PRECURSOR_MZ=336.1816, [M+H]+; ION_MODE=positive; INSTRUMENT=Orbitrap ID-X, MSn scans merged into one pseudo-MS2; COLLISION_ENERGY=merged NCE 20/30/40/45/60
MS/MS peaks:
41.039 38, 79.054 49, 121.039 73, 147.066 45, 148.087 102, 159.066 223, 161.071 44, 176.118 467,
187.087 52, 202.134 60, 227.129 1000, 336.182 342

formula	C19H21N5O
rdbe	12
groups	benzene ring, piperazine, pyrimidine
smiles	c1ccc2oc(N3CCN(c4ncnc5c4CCCC5)CC3)nc2c1
name	4-[4-(1,3-benzoxazol-2-yl)piperazin-1-yl]-5,6,7,8-tetrahydroquinazoline
